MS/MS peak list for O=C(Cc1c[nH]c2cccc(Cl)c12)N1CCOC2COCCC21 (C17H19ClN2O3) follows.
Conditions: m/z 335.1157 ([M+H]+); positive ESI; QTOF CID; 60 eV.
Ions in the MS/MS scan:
100.077:2[C5H10NO+] 101.039:6[C8H5+] 102.047:4 128.026:2 128.050:16[C9H6N+] 129.057:16[C9H7N+] 164.026:100[C9H7ClN+]
